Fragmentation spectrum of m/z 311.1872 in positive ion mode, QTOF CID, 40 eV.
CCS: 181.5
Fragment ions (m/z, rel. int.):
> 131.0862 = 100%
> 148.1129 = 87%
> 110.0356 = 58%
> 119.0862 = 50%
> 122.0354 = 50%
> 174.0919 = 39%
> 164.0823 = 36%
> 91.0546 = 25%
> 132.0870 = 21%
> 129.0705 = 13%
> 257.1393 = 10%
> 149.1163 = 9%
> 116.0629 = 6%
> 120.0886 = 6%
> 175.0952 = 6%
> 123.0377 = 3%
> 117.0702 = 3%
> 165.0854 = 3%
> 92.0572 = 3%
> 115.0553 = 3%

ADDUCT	[M+H]+
FORMULA	C18H22N4O
SMILES	O=C(Nc1cnn(CC2CC2)c1)N1CCc2ccccc2CC1
